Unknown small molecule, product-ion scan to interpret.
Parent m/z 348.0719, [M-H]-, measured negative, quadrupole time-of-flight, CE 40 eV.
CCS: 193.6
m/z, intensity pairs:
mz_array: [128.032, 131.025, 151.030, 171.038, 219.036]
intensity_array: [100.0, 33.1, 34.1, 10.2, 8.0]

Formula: C17H14ClF2N3O
Smiles: O=C(NCCc1c[nH]c2cc(Cl)ccc12)C(F)(F)c1cccnc1
